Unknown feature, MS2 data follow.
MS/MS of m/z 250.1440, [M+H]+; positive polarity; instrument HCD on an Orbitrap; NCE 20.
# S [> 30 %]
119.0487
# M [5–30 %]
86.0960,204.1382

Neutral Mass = 249.1365
Precursor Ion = C14H20NO3+
Fragments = 204.1382 C13H18NO+, 119.0487 C8H7O+, 86.0960 C5H12N+
Neutral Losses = CH2O2 (formic acid (or H2O + CO)) to 204.1382
Diagnostic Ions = 86.0960 = leucine/isoleucine immonium
Formula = C14H19NO3
Rdbe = 6
Groups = carboxylic acid; amide; benzene ring
Smiles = Cc1cccc(C(=O)NC(CC(C)C)C(=O)O)c1
